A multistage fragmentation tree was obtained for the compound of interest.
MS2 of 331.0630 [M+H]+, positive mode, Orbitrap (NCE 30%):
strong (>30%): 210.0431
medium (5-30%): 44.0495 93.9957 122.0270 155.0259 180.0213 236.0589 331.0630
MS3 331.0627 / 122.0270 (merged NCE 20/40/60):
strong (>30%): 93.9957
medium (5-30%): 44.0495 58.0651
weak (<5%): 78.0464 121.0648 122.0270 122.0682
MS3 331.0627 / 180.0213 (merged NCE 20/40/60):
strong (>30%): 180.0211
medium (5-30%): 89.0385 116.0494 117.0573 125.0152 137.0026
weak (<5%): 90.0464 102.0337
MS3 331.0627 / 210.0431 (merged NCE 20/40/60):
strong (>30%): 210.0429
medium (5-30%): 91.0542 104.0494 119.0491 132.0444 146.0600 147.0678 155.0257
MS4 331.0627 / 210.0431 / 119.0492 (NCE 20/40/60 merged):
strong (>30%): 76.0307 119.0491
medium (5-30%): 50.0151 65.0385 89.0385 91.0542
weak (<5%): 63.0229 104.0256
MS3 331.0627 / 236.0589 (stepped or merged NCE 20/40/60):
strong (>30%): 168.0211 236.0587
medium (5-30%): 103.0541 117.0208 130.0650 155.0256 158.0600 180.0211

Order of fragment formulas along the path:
C12H16ClN4O3S+, minus C9H8ClN3O gives C3H8NO2S+
C12H16ClN4O3S+, minus C3H7NO2S gives C9H9ClN3O+
C12H16ClN4O3S+, minus CH5NO2S gives C11H11ClN3O+
{"formula": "C12H15ClN4O3S", "smiles": "C(CS(=O)(=O)NC)n1cc(-c2ccc(OC)cc2Cl)nn1"}
